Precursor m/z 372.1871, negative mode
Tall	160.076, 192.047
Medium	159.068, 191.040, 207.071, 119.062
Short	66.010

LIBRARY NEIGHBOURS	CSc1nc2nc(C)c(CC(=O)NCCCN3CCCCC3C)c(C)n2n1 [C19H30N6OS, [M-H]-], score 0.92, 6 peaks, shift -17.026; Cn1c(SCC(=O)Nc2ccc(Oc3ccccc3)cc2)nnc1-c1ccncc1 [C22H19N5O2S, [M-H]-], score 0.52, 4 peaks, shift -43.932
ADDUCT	[M-H]-
NEUTRAL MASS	373.1936
FORMULA	C19H27N5OS
SMILES	CSc1nc2nc(C)c(CC(=O)NC(C)C3CC4CCC3C4)c(C)n2n1
INSTRUMENT	Bruker timsTOF Pro 2
COLLISION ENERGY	60 eV
CCS	191.6
